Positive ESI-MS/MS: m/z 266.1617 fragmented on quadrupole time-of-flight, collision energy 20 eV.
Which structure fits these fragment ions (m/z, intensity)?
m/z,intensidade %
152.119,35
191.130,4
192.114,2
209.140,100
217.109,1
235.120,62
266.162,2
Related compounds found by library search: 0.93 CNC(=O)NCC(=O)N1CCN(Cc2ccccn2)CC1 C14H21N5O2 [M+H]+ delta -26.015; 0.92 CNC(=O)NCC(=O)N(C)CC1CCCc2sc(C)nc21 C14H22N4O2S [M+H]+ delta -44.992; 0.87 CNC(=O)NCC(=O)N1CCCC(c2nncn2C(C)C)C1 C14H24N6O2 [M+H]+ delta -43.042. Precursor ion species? [M+H]+. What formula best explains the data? C12H19N5O2. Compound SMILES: CNC(=O)NCC(=O)N1CCC(c2cnc[nH]2)CC1.
